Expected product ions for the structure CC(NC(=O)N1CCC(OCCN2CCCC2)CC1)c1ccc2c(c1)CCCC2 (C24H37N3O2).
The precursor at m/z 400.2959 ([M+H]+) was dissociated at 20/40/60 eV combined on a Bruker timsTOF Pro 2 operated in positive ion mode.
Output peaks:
> 159.1174/100
> 400.2971/96
> 117.0703/31
> 242.1871/23
> 98.0967/15
> 131.0859/12
> 199.1811/11
> 116.1072/9
> 84.0809/8
> 225.1602/7
> 91.0547/3
> 115.0546/2
Ion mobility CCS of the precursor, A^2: 193.5
